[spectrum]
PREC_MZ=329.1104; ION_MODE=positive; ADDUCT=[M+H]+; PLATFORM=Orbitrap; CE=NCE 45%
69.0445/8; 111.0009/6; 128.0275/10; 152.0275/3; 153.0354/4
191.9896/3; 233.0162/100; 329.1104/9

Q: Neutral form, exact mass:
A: 328.1028
Q: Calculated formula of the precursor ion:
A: C13H21N4O2S2+
Q: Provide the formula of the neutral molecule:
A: C13H20N4O2S2
Q: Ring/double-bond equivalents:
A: 6
Q: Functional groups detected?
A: sulfonamide, imidazole
Q: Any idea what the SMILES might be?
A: Cc1nn2c(S(=O)(=O)NC3CCCCCC3)c(C)nc2s1
